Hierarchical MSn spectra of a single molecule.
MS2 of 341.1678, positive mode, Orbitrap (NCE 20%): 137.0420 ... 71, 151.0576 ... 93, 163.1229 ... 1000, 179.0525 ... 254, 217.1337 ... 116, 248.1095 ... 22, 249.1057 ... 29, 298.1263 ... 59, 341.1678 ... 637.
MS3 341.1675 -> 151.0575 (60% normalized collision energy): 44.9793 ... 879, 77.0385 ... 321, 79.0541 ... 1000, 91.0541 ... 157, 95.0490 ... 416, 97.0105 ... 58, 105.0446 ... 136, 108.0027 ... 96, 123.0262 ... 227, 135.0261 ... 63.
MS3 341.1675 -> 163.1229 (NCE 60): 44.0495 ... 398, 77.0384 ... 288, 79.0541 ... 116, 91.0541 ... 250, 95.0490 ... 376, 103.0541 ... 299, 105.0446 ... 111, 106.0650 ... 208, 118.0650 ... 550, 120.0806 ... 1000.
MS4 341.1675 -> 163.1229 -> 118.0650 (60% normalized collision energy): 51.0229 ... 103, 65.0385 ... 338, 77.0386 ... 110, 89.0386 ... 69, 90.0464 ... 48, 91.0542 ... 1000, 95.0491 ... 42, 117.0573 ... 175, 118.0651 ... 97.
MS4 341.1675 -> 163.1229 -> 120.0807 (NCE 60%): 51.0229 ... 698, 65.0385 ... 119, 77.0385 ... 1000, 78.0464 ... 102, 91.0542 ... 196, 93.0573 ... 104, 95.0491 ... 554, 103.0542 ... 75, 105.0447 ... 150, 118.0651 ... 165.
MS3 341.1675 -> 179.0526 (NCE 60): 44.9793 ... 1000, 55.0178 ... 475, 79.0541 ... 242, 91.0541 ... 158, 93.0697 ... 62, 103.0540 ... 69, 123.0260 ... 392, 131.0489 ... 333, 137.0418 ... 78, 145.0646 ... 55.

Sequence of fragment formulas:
C20H25N2OS+ -(C11H14N2O)-> C9H11S+
C20H25N2OS+ -(C10H10OS)-> C10H15N2+ -(C2H7N)-> C8H8N+
C20H25N2OS+ -(C10H10OS)-> C10H15N2+ -(C2H5N)-> C8H10N+
C20H25N2OS+ -(C10H14N2)-> C10H11OS+
1. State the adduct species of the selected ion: [M+H]+
2. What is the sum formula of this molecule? C20H24N2OS
3. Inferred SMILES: Cc1ccc(SCCC(=O)N2CCN(c3ccccc3)CC2)cc1
